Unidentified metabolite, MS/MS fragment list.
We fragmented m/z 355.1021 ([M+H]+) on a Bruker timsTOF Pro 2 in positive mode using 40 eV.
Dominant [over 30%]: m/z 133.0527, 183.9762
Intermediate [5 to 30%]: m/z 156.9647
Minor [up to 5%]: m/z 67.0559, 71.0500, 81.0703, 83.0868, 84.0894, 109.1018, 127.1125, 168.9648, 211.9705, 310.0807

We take [M+H]+, so the intact neutral weighs 355.1021 - 1.0073 = 354.0948 Da.
Allowing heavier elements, C16H23BrN2O2 fits at +1.5 ppm (RDBE 6).
Can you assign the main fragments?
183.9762 C7H7BrN+, loss of C9H17NO2
156.9647 C6H6Br+, loss of C10H18N2O2
133.0527 C8H7NO+, loss of C8H17BrNO
109.1018 C8H13+, loss of C8H11BrN2O2
Formula C16H23BrN2O2 - structure CC(CC1CCOCC1)NC(C(N)=O)c1cccc(Br)c1.
Stereo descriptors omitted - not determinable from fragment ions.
